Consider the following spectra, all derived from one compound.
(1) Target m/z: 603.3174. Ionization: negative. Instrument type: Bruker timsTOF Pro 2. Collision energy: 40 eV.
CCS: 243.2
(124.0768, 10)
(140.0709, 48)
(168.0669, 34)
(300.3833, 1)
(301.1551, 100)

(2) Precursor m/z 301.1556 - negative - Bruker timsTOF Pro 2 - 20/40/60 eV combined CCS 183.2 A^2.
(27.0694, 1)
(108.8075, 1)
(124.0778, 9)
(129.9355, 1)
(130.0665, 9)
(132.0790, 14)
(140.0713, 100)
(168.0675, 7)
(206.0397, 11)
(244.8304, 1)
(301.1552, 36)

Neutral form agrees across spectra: 302.1623 from 603.3174 as [2M-H]-, 302.1629 from 301.1556 as [M-H]-.
FORMULA: C17H22N2O3
FRAGMENTS: from the [2M-H]- precursor, 301.1551 C17H21N2O3-, 168.0669 C8H10NO3-, 140.0709 C7H10NO2-, 124.0768 C7H10NO-
SMILES: O=C(O)C1CCCN(CC(=O)N2CCCc3ccccc32)C1
